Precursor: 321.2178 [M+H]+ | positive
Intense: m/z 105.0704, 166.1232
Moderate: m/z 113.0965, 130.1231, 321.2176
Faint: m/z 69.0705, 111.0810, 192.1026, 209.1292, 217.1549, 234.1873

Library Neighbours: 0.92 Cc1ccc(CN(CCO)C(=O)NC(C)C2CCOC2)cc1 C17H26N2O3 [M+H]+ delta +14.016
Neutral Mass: 320.2100
Formula: C18H28N2O3
Fragments: 209.1292 C11H17N2O2+, 166.1232 C10H16NO+, 130.1231 C7H16NO+, 113.0965 C7H13O+, 105.0704 C8H9+
Smiles: Cc1ccc(CN(CCO)C(=O)NC2CC(C)OC(C)C2)cc1
Name: 3-(2,6-dimethyloxan-4-yl)-1-(2-hydroxyethyl)-1-[(4-methylphenyl)methyl]urea
Instrument: Bruker timsTOF Pro 2
Collision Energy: 20 eV
Ccs: 182.8
